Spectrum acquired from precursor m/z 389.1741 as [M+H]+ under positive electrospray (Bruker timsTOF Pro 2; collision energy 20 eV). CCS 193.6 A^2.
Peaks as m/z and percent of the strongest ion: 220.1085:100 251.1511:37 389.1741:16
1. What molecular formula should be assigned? C20H25ClN4O2
2. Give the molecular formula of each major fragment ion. 251.1511 C12H19N4O2+; 220.1085 C11H14N3O2+
3. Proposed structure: CC(=O)NCC1CCn2ncc(C(=O)N(C)C(C)c3cccc(Cl)c3)c2C1
